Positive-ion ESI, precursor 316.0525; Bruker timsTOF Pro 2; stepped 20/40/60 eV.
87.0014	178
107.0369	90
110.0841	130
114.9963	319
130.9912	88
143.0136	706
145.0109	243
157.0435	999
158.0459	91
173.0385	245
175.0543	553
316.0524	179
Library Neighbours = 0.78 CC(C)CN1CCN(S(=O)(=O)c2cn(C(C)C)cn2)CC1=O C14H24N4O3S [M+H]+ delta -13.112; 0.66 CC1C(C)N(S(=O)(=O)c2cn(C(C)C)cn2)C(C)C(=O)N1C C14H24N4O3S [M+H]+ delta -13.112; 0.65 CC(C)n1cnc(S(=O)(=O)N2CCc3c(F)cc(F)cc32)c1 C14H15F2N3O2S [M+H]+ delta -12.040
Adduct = [M+H]+
Candidate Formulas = C12H14ClN3O3S (+2.5 ppm), C11H14N3O4PS (+3.0 ppm), C12H17Cl2F2NS (+8.1 ppm); 70 CHNOPSFCl formulas within 10 ppm
Formula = C12H14ClN3O3S
Precursor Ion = C12H15ClN3O3S+
Fragments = 175.0543 C6H11N2O2S+, 173.0385 C6H9N2O2S+, 157.0435 C6H9N2OS+, 130.9912 C3H3N2O2S+, 114.9963 C3H3N2OS+, 110.0841 C6H10N2+, 87.0014 C2H3N2S+
Smiles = CC(C)n1cnc(S(=O)(=O)Nc2c(O)cccc2Cl)c1
